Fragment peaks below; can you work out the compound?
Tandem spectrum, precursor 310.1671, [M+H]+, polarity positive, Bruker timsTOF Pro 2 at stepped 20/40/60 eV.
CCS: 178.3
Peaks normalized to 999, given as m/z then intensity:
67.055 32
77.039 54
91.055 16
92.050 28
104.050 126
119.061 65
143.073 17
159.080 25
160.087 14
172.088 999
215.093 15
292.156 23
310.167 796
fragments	172.088 C10H10N3+; 119.061 C7H7N2+; 104.050 C7H6N+
formula	C17H19N5O
smiles	N#CC1(C(=O)NCCc2nc(-c3ccccc3)n[nH]2)CCCC1
